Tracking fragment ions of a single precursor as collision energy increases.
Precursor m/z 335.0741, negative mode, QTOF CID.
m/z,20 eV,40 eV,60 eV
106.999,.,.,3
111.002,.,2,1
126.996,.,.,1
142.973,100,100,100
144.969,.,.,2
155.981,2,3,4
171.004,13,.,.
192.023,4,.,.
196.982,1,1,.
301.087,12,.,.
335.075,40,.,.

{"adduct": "[M-H]-", "formula": "C15H17ClN4OS", "smiles": "CC(Sc1ccc(Cl)cc1)C(=O)NCc1nnc2n1CCC2"}
